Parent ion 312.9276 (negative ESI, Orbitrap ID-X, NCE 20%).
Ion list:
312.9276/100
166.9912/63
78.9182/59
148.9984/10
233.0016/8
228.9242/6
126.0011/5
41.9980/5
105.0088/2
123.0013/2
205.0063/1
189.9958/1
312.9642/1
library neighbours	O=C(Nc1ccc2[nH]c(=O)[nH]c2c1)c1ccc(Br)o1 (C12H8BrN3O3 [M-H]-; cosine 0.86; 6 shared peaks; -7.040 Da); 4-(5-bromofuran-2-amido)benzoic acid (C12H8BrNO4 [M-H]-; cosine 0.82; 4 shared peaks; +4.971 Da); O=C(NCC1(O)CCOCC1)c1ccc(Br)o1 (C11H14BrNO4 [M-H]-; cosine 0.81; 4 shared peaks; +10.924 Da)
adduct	[M-H]-
formula	C10H7BrN2O3S
fragments	233.0016 C10H5N2O3S-; 228.9242 C6H2BrN2O3-; 166.9912 C6H3N2O2S-; 148.9984 C6HN2O3-; 78.9182 Br-
diagnostic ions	78.9182 = bromide; 41.9980 = cyanate
smiles	O=C(NNC(=O)c1cccs1)c1ccc(Br)o1
